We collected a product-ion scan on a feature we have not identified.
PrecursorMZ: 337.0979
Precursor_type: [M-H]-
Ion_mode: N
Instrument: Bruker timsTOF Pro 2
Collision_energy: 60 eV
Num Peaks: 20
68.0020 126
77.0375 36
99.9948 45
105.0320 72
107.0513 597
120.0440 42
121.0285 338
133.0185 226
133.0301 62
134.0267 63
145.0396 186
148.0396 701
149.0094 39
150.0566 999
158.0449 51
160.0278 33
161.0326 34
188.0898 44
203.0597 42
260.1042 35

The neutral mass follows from [M-H]- as 337.0979 + 1.0073 = 338.1052 Da.
Mass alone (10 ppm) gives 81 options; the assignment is C14H18N4O4S, error +0.9 ppm, RDBE 8.
Sub-formulas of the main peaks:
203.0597 C6H11N4O2S-, loss of C8H6O2
133.0301 C8H5O2-, loss of C6H12N4O2S
121.0285 C7H5O2-, loss of C7H12N4O2S
107.0513 C7H7O-, loss of C7H10N4O3S
Which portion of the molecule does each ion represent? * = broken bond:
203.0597 *CN(CCO)C(=O)Nc1nncs1
The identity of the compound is COc1ccc(CN(CCO)C(=O)Nc2nncs2)c(OC)c1, formula C14H18N4O4S.
